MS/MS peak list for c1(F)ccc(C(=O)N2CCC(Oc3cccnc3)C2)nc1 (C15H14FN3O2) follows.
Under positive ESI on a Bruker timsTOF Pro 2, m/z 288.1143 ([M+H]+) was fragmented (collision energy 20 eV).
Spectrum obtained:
96.0447 1.00
193.0774 0.70
288.1146 0.61
124.0196 0.28
Collision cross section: 164.3
